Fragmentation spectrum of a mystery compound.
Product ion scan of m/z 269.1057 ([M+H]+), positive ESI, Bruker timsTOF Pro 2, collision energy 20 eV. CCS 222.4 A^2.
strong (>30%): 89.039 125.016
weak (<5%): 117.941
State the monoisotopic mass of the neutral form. 268.0979. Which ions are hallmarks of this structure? 125.016 = chlorobenzyl. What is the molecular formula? C13H17ClN2O2. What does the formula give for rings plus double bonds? 6. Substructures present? amide; primary amine; benzene ring; pyrrolidine; aryl chloride. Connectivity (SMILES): NC1CCN(C(=O)COCc2ccccc2Cl)C1.
